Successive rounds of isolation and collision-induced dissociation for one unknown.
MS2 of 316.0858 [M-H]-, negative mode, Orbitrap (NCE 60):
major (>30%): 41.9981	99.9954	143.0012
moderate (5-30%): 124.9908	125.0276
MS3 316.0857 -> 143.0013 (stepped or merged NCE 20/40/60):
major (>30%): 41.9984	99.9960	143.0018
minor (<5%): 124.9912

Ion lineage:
C16H15ClN3O2- -(C11H11NO)-> C5H4ClN2O-
Molecular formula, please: C16H16ClN3O2. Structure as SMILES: c1(C2NC(=O)CCC2NC(=O)c2cc(Cl)c[nH]2)ccccc1.
